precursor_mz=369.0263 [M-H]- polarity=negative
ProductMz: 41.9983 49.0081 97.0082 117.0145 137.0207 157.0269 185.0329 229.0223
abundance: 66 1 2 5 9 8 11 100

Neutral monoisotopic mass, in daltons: 370.0332. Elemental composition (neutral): C16H10ClF3N2O3. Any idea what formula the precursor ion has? C16H9ClF3N2O3-. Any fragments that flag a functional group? 41.9983 = cyanate. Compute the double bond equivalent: 11. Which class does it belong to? Benzenoids > Benzene and substituted derivatives > Trifluoromethylbenzenes. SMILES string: O=c1oc(-c2ccc(C(F)(F)F)cc2)nn1Cc1cc(Cl)ccc1O. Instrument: Orbitrap ID-X, MSn scans merged into one pseudo-MS2. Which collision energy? NCE 15/20/40/60 merged.
